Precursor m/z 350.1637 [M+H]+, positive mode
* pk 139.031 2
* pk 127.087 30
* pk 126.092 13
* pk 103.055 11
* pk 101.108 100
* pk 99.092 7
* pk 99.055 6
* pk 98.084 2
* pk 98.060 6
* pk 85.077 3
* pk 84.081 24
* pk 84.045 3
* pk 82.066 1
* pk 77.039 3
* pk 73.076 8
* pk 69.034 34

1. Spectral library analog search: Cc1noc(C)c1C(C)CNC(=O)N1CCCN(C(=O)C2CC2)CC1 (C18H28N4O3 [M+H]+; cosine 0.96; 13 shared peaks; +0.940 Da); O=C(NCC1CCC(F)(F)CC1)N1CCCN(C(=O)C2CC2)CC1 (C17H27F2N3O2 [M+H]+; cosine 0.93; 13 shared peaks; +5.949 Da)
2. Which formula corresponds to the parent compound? C18H24ClN3O2
3. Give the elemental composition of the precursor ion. C18H25ClN3O2+
4. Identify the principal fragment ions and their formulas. 127.087 C6H11N2O+; 126.092 C7H12NO+; 103.055 C8H7+; 101.108 C5H13N2+; 99.092 C5H11N2+; 84.081 C5H10N+; 73.076 C3H9N2+; 69.034 C4H5O+
5. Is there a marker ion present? 77.039 = phenyl
6. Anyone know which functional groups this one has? amide, urea, benzene ring, aryl chloride
7. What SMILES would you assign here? O=C(NCCc1ccccc1Cl)N1CCCN(C(=O)C2CC2)CC1
8. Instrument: Bruker timsTOF Pro 2
9. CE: 60 eV
10. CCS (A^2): 173.6
